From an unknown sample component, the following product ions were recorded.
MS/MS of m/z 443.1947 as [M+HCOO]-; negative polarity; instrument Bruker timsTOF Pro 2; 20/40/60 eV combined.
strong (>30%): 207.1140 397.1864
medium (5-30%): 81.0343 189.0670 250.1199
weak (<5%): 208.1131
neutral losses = CH2O2 (formic acid from the adduct) to 397.1864
formula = C21H26N4O4
rdbe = 11
groups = amide, urea, benzene ring, piperidine, furan
smiles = CC(=O)Nc1ccc(CNC(=O)N2CCC(NC(=O)c3ccoc3C)CC2)cc1
